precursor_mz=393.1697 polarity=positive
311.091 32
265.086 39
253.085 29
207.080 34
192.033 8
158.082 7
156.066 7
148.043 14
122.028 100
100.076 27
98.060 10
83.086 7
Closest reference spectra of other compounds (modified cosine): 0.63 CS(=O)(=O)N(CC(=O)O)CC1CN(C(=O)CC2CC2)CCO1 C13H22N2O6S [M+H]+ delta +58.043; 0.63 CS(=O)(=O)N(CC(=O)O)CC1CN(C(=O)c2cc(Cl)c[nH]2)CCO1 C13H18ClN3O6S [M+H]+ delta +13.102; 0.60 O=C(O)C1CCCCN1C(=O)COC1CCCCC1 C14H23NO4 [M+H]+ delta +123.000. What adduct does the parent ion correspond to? [M+H]+. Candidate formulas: C16H28N2O7S (+1.8 ppm), C19H27F3O3S (-2.2 ppm), C14H22F6N4O2 (-5.8 ppm), C11H22FN10O3P (+6.7 ppm), C19H30ClFO3S (+9.2 ppm); 126 CHNOPSFCl formulas within 10 ppm. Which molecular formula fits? C16H28N2O7S. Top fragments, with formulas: 311.091 C10H19N2O7S+; 265.086 C9H17N2O5S+; 122.028 C3H8NO2S+. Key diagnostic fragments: 100.076 = methylene-morpholinium. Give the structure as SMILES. CS(=O)(=O)N(CC(=O)O)CC1CN(C(=O)COC2CCCCC2)CCO1. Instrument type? Bruker timsTOF Pro 2. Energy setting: 40 eV. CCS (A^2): 189.3.
